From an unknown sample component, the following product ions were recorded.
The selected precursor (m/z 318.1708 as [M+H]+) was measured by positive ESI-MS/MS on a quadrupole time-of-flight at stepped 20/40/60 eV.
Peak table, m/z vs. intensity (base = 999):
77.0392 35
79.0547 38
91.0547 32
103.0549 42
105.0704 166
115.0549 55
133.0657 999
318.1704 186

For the [M+H]+ case the neutral comes to 318.1708 - 1.0073 = 317.1635 Da.
Only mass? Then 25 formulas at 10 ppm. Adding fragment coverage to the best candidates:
C18H23NO4 +2.6 ppm, 100%
C16H20FN5O -5.2 ppm, 100%
C18H24ClN3 -7.4 ppm, 100%
Product-ion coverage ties C18H23NO4 with C18H24ClN3; formula assigned as C18H23NO4 (+2.6 ppm, RDBE 8).
Working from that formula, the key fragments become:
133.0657 C9H9O+, loss of C9H15NO3
115.0549 C9H7+, loss of C9H17NO4
105.0704 C8H9+, loss of C10H15NO4
103.0549 C8H7+, loss of C10H17NO4
91.0547 C7H7+, loss of C11H17NO4; benzyl/tropylium
79.0547 C6H7+, loss of C12H17NO4
77.0392 C6H5+, loss of C12H19NO4; phenyl
Rough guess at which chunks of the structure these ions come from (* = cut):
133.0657 *C1OCCc2ccccc21
105.0704 *CCc1ccccc1*
103.0549 *CCc1ccccc1*
91.0547 *Cc1ccccc1*
Everything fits O=C(O)CCC1CCCN(C(=O)C2OCCc3ccccc32)C1, a C18H23NO4 molecule.
